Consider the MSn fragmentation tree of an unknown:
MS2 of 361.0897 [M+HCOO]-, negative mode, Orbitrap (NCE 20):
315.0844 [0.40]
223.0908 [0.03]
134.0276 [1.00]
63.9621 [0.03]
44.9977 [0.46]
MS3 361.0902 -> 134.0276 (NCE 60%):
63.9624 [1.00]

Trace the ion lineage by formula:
C14H21N2O5S2- -(C10H13NO3S)-> C4H8NO2S-
formula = C13H20N2O3S2
name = N-[1-(5-methylthiophen-2-yl)propan-2-yl]-1,1-dioxo-1lambda6-thiomorpholine-4-carboxamide
smiles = Cc1ccc(CC(C)NC(=O)N2CCS(=O)(=O)CC2)s1
